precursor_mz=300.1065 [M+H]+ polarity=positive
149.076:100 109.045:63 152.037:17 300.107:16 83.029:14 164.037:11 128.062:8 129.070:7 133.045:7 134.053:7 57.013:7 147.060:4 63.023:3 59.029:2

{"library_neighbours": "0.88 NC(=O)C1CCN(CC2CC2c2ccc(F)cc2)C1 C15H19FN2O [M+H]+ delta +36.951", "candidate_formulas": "C14H18FNO3S (+0.3 ppm), C11H23Cl2N3S (+0.8 ppm), C9H19ClFN5OS (+3.1 ppm), C13H17NO7 (-4.3 ppm), C9H13F4N5O2 (-4.4 ppm); 18 CHNOPSFCl formulas within 5 ppm", "formula": "C14H18FNO3S", "smiles": "CCS(=O)(=O)CC(=O)N1CCCC1c1cccc(F)c1", "instrument": "Orbitrap ID-X, MSn scans merged into one pseudo-MS2", "collision_energy": "stepped or merged NCE 20/30/40/60"}
